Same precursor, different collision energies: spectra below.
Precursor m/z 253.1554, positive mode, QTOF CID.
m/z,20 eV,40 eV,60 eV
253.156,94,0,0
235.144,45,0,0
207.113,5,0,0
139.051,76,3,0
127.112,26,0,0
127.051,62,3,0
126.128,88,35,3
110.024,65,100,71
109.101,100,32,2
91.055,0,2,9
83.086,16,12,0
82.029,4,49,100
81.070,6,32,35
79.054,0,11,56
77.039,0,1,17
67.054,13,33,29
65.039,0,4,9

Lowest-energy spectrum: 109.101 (C8H13+) on top. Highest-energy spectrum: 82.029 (C4H4NO+) on top.
Adduct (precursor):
[M+H]+
Proposed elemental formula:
C13H20N2O3
Output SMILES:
CC(C)C1OCCC1CNC(=O)Cc1ccon1
Record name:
2-(1,2-oxazol-3-yl)-N-{[(2R,3R)-2-(propan-2-yl)oxolan-3-yl]methyl}acetamide
